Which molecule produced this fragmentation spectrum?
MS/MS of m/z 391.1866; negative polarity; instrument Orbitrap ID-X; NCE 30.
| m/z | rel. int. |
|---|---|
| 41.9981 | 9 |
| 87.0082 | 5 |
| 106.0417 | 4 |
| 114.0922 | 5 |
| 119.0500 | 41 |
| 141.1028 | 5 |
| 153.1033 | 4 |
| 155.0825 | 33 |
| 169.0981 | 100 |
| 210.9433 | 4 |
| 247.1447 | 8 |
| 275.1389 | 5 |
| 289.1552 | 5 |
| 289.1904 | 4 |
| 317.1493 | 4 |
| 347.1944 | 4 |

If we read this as [M-H]-, the neutral should be 391.1866 + 1.0073 = 392.1939 Da.
5 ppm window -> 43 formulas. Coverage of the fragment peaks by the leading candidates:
C15H29ClN6O4 0.0 ppm, 95%
C14H29N6O5P +0.4 ppm, 98%
C13H25FN8O5 +1.7 ppm, 98%
C20H28N2O6 -2.2 ppm, 97%
C13H28N8O4S -3.9 ppm, 95%
Equal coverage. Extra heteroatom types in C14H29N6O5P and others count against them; C20H28N2O6 stands (-2.2 ppm, RDBE 8).
Diagnostic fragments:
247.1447 C14H19N2O2-, loss of C6H8O4
169.0981 C8H13N2O2-, loss of C12H14O4
155.0825 C7H11N2O2-, loss of C13H16O4
119.0500 C8H7O-, loss of C12H20N2O5
41.9981 CNO-, loss of C19H27NO5; cyanate
Pretty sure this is JPM-OEt, C20H28N2O6, SMILES CCOC(=O)C1OC1C(=O)NC(CC(C)C)C(=O)NCCc1ccc(O)cc1.
